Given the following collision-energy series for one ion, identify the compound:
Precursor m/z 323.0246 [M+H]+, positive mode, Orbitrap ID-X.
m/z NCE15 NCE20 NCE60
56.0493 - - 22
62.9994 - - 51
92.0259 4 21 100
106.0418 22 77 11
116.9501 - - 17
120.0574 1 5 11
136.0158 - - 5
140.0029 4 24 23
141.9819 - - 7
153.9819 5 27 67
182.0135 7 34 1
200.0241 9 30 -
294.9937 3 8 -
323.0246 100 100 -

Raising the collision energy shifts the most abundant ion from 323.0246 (C9H19Cl3N2O2P+) to 92.0259 (C2H7NOP+).
1. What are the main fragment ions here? 153.9819 C3H6ClNO2P+; 140.0029 C4H8Cl2N+; 120.0574 C4H11NOP+; 106.0418 C4H9ClN+; 92.0259 C2H7NOP+; 62.9994 CH4OP+; 56.0493 C3H6N+
2. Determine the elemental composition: C9H18Cl3N2O2P
3. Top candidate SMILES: O=P1(N(CCCl)CCCl)OCCCN1CCCl
4. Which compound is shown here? Trofosfamide
